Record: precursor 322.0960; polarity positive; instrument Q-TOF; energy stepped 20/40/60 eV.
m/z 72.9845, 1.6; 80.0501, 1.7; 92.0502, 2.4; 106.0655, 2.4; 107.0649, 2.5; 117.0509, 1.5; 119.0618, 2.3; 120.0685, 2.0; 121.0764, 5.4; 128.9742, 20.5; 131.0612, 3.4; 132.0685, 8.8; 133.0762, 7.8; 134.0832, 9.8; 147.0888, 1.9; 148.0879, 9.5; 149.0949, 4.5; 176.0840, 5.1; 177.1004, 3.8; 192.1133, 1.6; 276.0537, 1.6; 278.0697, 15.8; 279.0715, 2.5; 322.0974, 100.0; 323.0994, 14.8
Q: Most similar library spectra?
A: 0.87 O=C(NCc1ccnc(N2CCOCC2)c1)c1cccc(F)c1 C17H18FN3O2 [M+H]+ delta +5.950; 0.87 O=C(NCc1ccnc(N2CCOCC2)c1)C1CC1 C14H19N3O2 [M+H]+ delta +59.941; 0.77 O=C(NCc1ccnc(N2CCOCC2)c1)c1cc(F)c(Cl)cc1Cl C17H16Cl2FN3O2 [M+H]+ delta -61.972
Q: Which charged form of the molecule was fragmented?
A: [M+H]+
Q: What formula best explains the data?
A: C15H16ClN3O3
Q: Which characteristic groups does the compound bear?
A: amide; pyridine; morpholine; furan; aryl chloride
Q: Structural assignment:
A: C(NC(=O)c1ccc(Cl)o1)c1ccnc(N2CCOCC2)c1
